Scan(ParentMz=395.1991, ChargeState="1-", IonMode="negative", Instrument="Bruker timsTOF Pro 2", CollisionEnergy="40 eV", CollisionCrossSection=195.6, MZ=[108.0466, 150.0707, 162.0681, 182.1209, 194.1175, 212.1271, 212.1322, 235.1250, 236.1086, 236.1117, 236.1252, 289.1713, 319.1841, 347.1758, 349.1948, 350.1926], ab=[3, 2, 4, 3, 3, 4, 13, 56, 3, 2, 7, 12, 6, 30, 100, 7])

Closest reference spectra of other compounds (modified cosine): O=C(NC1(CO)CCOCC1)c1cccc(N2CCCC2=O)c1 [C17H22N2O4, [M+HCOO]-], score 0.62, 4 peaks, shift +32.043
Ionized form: [M+HCOO]-
Candidate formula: C19H27FN2O3
Can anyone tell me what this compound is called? 1-[(3-fluorophenyl)methyl]-N-[4-(hydroxymethyl)oxan-4-yl]piperidine-3-carboxamide
Proposed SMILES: O=C(NC1(CO)CCOCC1)C1CCCN(Cc2cccc(F)c2)C1
